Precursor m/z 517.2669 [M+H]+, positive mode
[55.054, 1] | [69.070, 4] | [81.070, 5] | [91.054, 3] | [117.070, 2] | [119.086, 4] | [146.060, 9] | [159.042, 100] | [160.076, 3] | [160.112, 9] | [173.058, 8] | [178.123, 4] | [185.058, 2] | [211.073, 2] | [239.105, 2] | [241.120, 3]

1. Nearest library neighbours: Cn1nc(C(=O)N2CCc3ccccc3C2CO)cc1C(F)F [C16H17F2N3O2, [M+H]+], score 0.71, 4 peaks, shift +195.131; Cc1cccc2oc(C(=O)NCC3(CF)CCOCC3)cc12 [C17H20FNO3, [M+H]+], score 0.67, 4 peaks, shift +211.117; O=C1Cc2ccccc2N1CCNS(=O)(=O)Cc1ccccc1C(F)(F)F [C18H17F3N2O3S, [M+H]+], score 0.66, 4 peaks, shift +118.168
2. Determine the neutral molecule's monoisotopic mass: 516.2600
3. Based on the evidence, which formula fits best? C29H35F3N2O3
4. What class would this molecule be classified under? Benzenoids > Benzene and substituted derivatives > Trifluoromethylbenzenes
5. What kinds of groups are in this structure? carboxylic acid; tertiary amine; benzene ring; trifluoromethyl
6. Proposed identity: Siponimod
7. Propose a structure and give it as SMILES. FC(F)(F)c1cc(CON=C(C)c2ccc(CN3CC(C(=O)O)C3)c(CC)c2)ccc1C1CCCCC1
8. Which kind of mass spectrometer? Orbitrap ID-X
9. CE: 60% (normalized)
